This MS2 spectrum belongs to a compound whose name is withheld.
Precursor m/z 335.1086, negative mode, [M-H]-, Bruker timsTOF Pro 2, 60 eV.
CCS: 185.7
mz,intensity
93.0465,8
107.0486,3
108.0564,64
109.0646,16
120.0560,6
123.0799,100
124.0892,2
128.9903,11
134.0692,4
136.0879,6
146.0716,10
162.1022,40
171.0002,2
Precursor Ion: C16H17ClFN4O-
Formula: C16H18ClFN4O
Groups: amide; benzene ring; aryl fluoride; aryl chloride
Name: 3-chloro-5-fluoro-N-[2-(propan-2-yl)-5H,6H,7H,8H-[1,2,4]triazolo[1,5-a]pyridin-6-yl]benzamide
Smiles: CC(C)c1nc2n(n1)CC(NC(=O)c1cc(F)cc(Cl)c1)CC2
